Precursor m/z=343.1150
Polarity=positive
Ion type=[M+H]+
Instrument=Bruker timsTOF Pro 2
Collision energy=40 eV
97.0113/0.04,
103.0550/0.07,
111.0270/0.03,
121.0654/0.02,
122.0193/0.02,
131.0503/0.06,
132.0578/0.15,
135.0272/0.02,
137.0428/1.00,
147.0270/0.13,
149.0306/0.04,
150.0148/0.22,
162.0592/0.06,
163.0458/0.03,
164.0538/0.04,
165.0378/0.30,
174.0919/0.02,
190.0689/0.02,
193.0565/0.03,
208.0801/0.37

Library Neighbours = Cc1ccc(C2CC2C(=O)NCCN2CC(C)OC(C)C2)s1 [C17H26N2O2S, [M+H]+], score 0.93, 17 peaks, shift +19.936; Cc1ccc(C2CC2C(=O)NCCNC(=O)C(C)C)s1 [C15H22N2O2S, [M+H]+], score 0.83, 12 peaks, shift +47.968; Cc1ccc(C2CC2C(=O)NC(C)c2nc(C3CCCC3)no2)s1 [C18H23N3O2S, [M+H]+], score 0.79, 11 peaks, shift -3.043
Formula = C15H22N2O3S2
Fragments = 208.0801 C11H14NOS+; 165.0378 C9H9OS+; 164.0538 C9H10NS+; 162.0592 C6H12NO2S+; 150.0148 C8H6OS+; 149.0306 C8H7NS+; 147.0270 C9H7S+; 137.0428 C8H9S+
Name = N-[2-(1,1-dioxo-1lambda6-thiomorpholin-4-yl)ethyl]-2-(5-methylthiophen-2-yl)cyclopropane-1-carboxamide
Smiles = Cc1ccc(C2CC2C(=O)NCCN2CCS(=O)(=O)CC2)s1
